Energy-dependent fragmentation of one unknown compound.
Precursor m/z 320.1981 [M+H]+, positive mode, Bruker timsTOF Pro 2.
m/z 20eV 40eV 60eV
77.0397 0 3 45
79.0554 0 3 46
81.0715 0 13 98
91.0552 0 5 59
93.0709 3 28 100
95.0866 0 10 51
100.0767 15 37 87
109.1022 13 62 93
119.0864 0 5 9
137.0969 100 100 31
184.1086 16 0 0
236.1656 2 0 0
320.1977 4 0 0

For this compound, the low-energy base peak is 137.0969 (C9H13O+) and the high-energy base peak is 93.0709 (C7H9+).
1. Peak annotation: 184.1086 C8H14N3O2+; 137.0969 C9H13O+; 109.1022 C8H13+; 100.0767 C5H10NO+; 95.0866 C7H11+; 93.0709 C7H9+; 91.0552 C7H7+; 81.0715 C6H9+
2. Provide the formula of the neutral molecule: C17H25N3O3
3. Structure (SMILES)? Cc1noc(C2C(C)OCCN2C(=O)C=C2CCC(C)CC2)n1
